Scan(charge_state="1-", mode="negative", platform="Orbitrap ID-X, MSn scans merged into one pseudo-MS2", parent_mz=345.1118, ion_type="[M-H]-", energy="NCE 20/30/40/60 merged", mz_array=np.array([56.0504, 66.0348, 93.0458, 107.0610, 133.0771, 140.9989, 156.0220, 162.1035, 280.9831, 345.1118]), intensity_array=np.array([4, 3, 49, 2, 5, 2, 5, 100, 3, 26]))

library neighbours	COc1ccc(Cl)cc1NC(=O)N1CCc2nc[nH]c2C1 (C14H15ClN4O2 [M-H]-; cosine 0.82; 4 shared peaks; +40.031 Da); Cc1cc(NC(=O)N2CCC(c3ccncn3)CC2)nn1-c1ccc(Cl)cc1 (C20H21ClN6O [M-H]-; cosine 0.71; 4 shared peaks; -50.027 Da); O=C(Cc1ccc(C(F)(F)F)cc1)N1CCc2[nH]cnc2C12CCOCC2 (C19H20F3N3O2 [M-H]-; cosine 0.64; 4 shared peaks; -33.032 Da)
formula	C17H19ClN4O2
groups	methoxy; urea; benzene ring; pyridine; piperazine; aryl chloride
smiles	COc1cc(NC(=O)N2CCN(c3ccncc3)CC2)ccc1Cl
